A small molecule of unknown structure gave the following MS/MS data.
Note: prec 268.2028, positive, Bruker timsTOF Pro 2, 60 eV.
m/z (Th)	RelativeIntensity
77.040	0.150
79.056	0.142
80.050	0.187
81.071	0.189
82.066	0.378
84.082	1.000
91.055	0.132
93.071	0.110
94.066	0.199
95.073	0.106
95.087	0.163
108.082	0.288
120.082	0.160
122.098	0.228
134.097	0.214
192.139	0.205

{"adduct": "[M+H]+", "neutral_mass": "267.1947", "formula": "C14H25N3O2", "smiles": "CN1CCCC(N2CCC(CCC(N)=O)CC2)C1=O"}
